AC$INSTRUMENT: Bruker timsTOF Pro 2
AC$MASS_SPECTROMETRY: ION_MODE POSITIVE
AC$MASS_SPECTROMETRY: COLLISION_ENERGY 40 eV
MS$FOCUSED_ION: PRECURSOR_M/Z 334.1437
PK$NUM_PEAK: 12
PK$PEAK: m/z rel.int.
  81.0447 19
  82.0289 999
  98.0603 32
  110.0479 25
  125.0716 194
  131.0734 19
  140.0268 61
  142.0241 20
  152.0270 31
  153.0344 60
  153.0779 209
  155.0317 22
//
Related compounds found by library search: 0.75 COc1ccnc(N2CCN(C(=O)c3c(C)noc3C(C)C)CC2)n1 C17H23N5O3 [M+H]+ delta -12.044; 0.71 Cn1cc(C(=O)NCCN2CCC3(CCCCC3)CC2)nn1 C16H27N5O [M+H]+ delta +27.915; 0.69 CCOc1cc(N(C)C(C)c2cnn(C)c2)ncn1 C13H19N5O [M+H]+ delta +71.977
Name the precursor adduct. [M+H]+
Neutral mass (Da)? 333.1356
Assigned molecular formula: C16H20ClN5O
What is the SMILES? Cn1cc(C(=O)N2CCN(c3ccc(Cl)cc3)CC2(C)C)nn1
